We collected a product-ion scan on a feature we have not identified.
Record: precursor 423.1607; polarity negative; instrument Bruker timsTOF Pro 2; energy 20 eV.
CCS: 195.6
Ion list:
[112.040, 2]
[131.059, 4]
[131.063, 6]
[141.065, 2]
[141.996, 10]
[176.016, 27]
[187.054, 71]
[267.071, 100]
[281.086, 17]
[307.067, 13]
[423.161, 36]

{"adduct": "[M-H]-", "neutral_mass": "424.1681", "precursor_ion": "C21H23N6O2S-", "fragments": "307.067 C16H11N4OS-; 281.086 C15H13N4S-; 267.071 C14H11N4S-; 187.054 C7H11N2O2S-; 141.996 C5H4NO2S-", "formula": "C21H24N6O2S", "rdbe": "13", "groups": "amide; thioether; benzene ring; pyridine", "smiles": "Cc1ccccc1-n1c(SCC(=O)NC(C)C(=O)N(C)C)nnc1-c1ccncc1"}
